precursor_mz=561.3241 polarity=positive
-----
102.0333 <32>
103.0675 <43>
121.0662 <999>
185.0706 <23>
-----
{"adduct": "[2M+H]+", "formula": "C15H21FN2O2", "precursor_ion": "C30H43F2N4O4+", "rdbe": "6", "smiles": "CC(C)Oc1ccc(C(C)NC(=O)N2CC(F)C2)cc1", "instrument": "Bruker timsTOF Pro 2", "collision_energy": "60 eV", "ccs": "239.8"}
